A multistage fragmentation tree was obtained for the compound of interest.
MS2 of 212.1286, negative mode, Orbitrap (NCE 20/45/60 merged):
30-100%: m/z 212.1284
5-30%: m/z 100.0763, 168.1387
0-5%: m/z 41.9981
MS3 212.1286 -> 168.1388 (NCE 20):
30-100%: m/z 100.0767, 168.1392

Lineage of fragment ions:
C11H18NO3- -(CO2)-> C10H18NO-
Q: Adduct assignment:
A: [M-H]-
Q: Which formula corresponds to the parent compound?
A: C11H19NO3
Q: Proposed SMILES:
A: CC(C)(C)C(=O)N1CCC(C(=O)O)CC1
